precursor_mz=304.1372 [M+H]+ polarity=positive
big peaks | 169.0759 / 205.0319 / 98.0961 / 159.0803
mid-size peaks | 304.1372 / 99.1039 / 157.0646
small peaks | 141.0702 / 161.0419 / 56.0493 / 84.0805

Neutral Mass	303.1293
Formula	C17H21NO2S
Precursor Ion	C17H22NO2S+
Fragments	205.0319 C11H9O2S+; 141.0702 C11H9+; 99.1039 C6H13N+; 98.0961 C6H12N+
Smiles	Cc1ccc2cc(S(=O)(=O)N3CCC(C)CC3)ccc2c1
Instrument	Orbitrap ID-X
Collision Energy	NCE 30
